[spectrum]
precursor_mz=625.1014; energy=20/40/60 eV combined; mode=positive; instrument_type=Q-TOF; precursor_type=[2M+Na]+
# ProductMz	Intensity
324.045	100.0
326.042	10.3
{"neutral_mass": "301.0555", "formula": "C11H15N3O3S2", "precursor_ion": "C22H30N6NaO6S4+"}
